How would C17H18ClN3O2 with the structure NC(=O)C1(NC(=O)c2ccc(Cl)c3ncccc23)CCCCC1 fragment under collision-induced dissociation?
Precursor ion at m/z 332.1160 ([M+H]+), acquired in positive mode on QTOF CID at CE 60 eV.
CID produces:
m/z: 128.0499, intensity: 19 / m/z: 162.0113, intensity: 10 / m/z: 163.0191, intensity: 100 / m/z: 189.0221, intensity: 8 / m/z: 192.0208, intensity: 8 / m/z: 207.0322, intensity: 15 / m/z: 257.0838, intensity: 9
Collision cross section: 178.1
